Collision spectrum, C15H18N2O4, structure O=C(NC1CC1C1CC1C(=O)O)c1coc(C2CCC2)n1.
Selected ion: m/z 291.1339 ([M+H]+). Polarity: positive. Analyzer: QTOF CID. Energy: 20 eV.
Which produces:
Abundant [over 30%]:
150.0548 [C8H8NO2+] 231.1118 [C13H15N2O2+] 273.1235 [C15H17N2O3+]
Less abundant [5 to 30%]:
107.0496 [C7H7O+] 148.0860 167.0803 [C8H11N2O2+] 227.1037 255.1105 [C15H15N2O2+]
CCS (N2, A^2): 169.1
